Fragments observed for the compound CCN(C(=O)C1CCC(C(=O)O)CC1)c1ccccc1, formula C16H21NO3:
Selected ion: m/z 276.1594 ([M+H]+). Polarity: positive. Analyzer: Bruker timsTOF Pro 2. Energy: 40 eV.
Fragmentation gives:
[77.0390  0.05 C6H5+ | 79.0547  0.17 C6H7+ | 81.0702  1.00 C6H9+ | 93.0576  0.08 C6H7N+ | 94.0654  0.11 C6H8N+ | 109.0650  0.08 C7H9O+ | 120.0447  0.04 C7H6NO+ | 120.0810  0.17 C8H10N+ | 122.0966  0.50 C8H12N+]
